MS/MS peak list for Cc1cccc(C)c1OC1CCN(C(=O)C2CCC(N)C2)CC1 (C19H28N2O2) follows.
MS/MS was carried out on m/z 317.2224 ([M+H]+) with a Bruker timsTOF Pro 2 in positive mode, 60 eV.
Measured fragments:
84.081: 100 C5H10N+ | 67.054: 61 C5H7+ | 112.076: 39 C6H10NO+ | 105.070: 21 C8H9+ | 69.070: 21 C5H9+ | 65.039: 10 C5H5+ | 82.065: 8 C5H8N+ | 79.054: 8 C6H7+ | 77.039: 7 C6H5+ | 94.065: 7 C6H8N+ | 138.092: 7 C8H12NO+
Ion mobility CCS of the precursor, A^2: 185.8
